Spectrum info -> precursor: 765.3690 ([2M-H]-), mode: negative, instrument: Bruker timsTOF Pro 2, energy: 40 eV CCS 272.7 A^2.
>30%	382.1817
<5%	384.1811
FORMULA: C18H29N3O4S
PRECURSOR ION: C36H57N6O8S2-
RDBE: 6
